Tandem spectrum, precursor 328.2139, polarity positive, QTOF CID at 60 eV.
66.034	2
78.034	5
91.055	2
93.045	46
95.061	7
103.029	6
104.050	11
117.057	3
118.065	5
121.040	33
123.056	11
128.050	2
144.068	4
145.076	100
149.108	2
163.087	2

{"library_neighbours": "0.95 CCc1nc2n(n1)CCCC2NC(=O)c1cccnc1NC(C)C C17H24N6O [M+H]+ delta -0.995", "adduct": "[M+H]+", "formula": "C18H25N5O", "fragments": "145.076 C9H9N2+; 123.056 C6H7N2O+; 121.040 C6H5N2O+; 104.050 C7H6N+; 93.045 C5H5N2+", "groups": "amide; pyridine; pyrrolidine; pyrazole", "smiles": "CC(C)Nc1ncccc1C(=O)N1CCC(Cc2cnn(C)c2)C1"}
